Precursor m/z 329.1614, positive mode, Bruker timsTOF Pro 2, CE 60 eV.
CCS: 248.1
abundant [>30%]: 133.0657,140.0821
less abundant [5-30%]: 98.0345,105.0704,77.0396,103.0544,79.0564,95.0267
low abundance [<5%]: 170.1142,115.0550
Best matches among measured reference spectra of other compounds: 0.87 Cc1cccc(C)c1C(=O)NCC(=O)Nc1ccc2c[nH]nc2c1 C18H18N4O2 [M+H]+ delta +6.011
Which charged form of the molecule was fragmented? [M+H]+
Composition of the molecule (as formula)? C17H20N4O3
Label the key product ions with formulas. 140.0821 C6H10N3O+, 133.0657 C9H9O+, 105.0704 C8H9+, 98.0345 C3H4N3O+, 77.0396 C6H5+
Do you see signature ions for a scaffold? 77.0396 = phenyl
Structure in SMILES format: O=C(Cc1ccc2c(c1)CCO2)N1CCCC(c2nc(=O)[nH][nH]2)C1
Best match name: 5-{1-[2-(2,3-dihydro-1-benzofuran-5-yl)acetyl]piperidin-3-yl}-2,3-dihydro-1H-1,2,4-triazol-3-one
